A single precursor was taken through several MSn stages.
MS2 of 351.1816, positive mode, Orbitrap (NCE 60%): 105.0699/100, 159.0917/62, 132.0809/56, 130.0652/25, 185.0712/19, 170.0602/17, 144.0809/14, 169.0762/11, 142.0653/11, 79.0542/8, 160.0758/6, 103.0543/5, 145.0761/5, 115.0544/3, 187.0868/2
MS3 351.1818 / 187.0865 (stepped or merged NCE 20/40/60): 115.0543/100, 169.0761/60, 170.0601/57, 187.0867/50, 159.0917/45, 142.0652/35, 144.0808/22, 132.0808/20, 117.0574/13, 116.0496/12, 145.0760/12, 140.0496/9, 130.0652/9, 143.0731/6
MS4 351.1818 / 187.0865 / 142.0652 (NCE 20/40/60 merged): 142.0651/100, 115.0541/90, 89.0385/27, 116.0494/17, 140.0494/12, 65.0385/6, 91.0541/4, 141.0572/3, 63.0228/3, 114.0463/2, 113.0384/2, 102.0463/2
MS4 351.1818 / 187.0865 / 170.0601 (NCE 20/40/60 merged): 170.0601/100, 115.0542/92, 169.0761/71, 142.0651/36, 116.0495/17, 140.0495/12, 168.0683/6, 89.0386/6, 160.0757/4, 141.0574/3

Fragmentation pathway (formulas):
C20H23N4O2+, minus C9H12N2O gives C11H11N2O+, minus CH3NO gives C10H8N+
C20H23N4O2+, minus C9H12N2O gives C11H11N2O+, minus H3N gives C11H8NO+
Q: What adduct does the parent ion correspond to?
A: [M+H]+
Q: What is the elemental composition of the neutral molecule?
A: C20H22N4O2
Q: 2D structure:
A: CC(NC(=O)C(Cc1c[nH]c2ccccc12)NC(N)=O)c1ccccc1
